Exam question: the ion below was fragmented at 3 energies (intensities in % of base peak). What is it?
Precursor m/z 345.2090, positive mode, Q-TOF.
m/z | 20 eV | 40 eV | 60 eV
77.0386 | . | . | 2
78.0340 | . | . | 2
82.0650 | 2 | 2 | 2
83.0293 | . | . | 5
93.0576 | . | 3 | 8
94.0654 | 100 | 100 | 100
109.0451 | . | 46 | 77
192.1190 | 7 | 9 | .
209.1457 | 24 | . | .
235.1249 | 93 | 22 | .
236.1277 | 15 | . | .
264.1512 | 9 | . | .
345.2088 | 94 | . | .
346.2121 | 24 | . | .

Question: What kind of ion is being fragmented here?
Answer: [M+H]+
Question: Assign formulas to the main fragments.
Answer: 235.1249 C13H16FN2O+; 209.1457 C12H18FN2+; 109.0451 C7H6F+; 94.0654 C6H8N+
Question: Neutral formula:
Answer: C19H25FN4O
Question: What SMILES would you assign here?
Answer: Cn1cccc1CNC(=O)NC1CCN(Cc2ccccc2F)CC1
